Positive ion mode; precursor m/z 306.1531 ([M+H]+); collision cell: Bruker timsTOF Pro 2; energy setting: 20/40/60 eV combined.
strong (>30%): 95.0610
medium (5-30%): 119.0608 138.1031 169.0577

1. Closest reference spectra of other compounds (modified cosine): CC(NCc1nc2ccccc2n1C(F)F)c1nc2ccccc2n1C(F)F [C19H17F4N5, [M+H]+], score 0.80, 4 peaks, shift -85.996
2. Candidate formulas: C10H23N7S2 (+0.6 ppm), C15H17F2N5 (+2.0 ppm), C9H19N7O5 (+3.5 ppm), C12H21F2N5S (-9.0 ppm), C14H19N5O3 (-9.7 ppm); 23 CHNOPSFCl formulas within 10 ppm
3. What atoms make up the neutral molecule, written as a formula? C15H17F2N5
4. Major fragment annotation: 169.0577 C8H7F2N2+; 138.1031 C7H12N3+; 95.0610 C5H7N2+
5. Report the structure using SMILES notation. CC(NCc1cnn(C)c1)c1nc2ccccc2n1C(F)F
